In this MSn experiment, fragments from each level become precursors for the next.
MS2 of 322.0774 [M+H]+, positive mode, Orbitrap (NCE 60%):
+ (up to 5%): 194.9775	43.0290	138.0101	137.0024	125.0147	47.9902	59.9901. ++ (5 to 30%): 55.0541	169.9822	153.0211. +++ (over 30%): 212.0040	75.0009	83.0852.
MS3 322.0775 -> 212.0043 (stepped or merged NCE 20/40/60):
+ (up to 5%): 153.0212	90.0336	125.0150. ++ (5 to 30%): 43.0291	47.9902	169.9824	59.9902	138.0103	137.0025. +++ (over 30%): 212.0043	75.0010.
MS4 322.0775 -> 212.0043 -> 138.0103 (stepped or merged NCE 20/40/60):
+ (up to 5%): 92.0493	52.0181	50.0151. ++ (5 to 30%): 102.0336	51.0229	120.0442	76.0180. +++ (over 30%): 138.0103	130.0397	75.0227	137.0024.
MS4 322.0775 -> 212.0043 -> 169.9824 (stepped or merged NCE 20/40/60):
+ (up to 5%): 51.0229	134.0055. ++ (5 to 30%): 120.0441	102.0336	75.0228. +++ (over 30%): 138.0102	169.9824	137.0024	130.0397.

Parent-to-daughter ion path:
C15H17ClN3OS+ -(C7H10O)-> C8H7ClN3S+ -(CH2N2)-> C7H5ClNS+
1. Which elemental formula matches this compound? C15H16ClN3OS
2. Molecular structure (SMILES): O=C(Nc1nnc(-c2ccccc2Cl)s1)C1CCCCC1
